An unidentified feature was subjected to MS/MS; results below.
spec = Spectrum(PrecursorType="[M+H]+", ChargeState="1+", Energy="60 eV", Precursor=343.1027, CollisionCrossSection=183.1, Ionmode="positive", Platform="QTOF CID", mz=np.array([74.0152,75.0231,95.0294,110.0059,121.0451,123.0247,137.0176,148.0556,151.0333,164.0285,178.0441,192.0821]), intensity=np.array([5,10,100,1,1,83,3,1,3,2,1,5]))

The [M+H]+ assignment implies a neutral mass of 343.1027 - 1.0073 = 342.0954 Da.
Of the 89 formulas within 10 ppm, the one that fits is C17H15FN4OS (+1.1 ppm, RDBE 12).
Proposed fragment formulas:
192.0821 C11H11FNO+, loss of C6H5N3S
123.0247 C7H4FO+, loss of C10H12N4S
95.0294 C6H4F+, loss of C11H12N4OS
75.0231 C6H3+, loss of C11H13FN4OS
Possible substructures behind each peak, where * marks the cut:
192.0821 *CCN(CC*)C(=O)c1cccc(F)c1
123.0247 *C(=O)c1cccc(F)c1
95.0294 *c1cccc(F)c1
75.0231 *c1cccc(*)c1
Taken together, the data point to 1-(3-fluorobenzoyl)-4-{[1,3]thiazolo[5,4-b]pyridin-2-yl}piperazine (C17H15FN4OS; C1CN(C(=O)c2cccc(F)c2)CCN1c1nc2cccnc2s1).
